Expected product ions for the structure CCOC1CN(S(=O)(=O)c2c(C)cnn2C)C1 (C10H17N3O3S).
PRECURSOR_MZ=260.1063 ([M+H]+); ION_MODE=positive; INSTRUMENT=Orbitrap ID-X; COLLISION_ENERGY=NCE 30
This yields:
159.022:100[C5H7N2O2S+] 260.107:48[C10H18N3O3S+] 44.050:26[C2H6N+] 188.049:22[C6H10N3O2S+] 56.050:15[C3H6N+] 72.081:12[C4H10N+] 111.055:12 97.076:9[C5H9N2+] 79.021:8 95.060:8[C5H7N2+] 96.068:7[C5H8N2+] 161.038:6[C5H9N2O2S+]
